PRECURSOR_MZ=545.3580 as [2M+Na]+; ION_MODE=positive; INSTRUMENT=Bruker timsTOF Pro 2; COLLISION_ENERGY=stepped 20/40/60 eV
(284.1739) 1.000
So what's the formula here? C15H23N3O
